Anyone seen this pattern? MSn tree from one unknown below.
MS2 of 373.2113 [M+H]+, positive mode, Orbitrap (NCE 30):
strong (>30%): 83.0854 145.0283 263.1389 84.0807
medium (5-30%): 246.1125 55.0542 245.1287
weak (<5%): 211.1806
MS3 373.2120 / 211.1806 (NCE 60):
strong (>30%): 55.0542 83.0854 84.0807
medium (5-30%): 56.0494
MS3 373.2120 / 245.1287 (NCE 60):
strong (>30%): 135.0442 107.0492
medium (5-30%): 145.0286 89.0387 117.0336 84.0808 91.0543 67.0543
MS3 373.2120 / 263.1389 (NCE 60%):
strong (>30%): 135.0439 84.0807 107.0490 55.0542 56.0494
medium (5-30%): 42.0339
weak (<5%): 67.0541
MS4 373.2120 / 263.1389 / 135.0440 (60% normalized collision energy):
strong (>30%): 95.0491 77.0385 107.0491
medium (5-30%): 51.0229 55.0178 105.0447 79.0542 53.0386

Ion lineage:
C21H29N2O4+, minus C9H6O3 gives C12H23N2O+
C21H29N2O4+, minus C7H12O2 gives C14H17N2O2+
C21H29N2O4+, minus C7H10O gives C14H19N2O3+, minus C6H12N2O gives C8H7O2+
Question: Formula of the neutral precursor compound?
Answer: C21H28N2O4
Question: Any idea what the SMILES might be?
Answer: C1(C(=O)NC2CCN(C(=O)Cc3ccc(C(=O)O)cc3)CC2)CCCCC1
